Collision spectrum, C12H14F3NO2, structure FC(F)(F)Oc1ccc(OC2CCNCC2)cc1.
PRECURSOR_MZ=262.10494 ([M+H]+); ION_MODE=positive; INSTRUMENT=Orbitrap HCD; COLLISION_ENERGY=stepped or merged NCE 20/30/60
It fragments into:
LOW ABUNDANCE, ≤ 5 %: [67.05385]
LESS ABUNDANT, 5–30 %: [42.03363	55.05394]
ABUNDANT, > 30 %: [56.04917	84.08038	262.10491]
